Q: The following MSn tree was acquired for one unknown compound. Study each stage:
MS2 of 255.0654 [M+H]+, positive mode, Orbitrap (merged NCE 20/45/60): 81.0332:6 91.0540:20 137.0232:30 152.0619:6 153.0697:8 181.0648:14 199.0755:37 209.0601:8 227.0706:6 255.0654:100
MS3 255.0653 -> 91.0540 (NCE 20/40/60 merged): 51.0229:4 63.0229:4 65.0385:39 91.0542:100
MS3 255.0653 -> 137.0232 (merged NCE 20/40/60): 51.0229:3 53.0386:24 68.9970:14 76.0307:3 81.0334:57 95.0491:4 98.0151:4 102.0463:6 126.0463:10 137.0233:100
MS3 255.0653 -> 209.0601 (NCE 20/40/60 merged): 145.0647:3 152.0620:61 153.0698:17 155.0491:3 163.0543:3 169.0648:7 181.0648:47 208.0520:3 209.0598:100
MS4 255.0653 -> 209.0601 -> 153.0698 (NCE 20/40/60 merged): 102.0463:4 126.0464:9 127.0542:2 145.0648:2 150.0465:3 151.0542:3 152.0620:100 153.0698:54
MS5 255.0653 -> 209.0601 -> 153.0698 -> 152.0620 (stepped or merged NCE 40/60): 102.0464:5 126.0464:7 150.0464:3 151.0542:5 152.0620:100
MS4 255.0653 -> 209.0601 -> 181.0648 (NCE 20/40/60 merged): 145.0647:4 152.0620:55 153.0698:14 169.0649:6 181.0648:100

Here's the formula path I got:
C15H11O4+ -(C8H4O4)-> C7H7+
C15H11O4+ -(C8H6O)-> C7H5O3+
C15H11O4+ -(CH2O2)-> C14H9O2+ -(C2O2)-> C12H9+ -(H)-> C12H8+
C15H11O4+ -(CH2O2)-> C14H9O2+ -(CO)-> C13H9O+
{"formula": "C15H10O4", "class": "Phenylpropanoids and polyketides > Aurone flavonoids", "np_class": "Shikimates and Phenylpropanoids > Flavonoids > Aurones", "name": "Hispidol", "smiles": "O=C1C(=Cc2ccc(O)cc2)Oc2cc(O)ccc21", "reported_from": "Retama raetam, Glycine max"}
